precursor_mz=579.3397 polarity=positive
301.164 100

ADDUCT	[2M+Na]+
NEUTRAL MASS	278.1743
FORMULA	C14H22N4O2
INSTRUMENT	Bruker timsTOF Pro 2
COLLISION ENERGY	20/40/60 eV combined
CCS	250.3
